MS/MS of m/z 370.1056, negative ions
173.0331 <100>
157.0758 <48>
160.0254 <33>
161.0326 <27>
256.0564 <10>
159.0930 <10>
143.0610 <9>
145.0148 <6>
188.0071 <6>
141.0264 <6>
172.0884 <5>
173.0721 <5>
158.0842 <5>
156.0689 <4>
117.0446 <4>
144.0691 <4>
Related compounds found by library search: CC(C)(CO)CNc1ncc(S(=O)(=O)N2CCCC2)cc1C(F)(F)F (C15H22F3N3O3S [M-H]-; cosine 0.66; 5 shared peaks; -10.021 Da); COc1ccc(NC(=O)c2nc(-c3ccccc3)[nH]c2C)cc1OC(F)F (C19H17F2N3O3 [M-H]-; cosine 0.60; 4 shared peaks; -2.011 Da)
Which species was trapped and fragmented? [M-H]-
Elemental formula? C13H20F3N3O4S
Precursor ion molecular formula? C13H19F3N3O4S-
Peak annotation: 173.0331 C7H4F3N2-, 161.0326 C6H4F3N2-, 159.0930 C10H11N2-, 157.0758 C10H9N2-, 141.0264 C6H3F2N2-
Key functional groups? alcohol, sulfonamide, pyridine, trifluoromethyl
Which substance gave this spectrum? 6-[(3-hydroxy-2,2-dimethylpropyl)amino]-N-(2-hydroxyethyl)-5-(trifluoromethyl)pyridine-3-sulfonamide
Candidate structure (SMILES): CC(C)(CO)CNc1ncc(S(=O)(=O)NCCO)cc1C(F)(F)F
Instrument: Bruker timsTOF Pro 2
Which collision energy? 60 eV
Collision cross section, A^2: 181.6
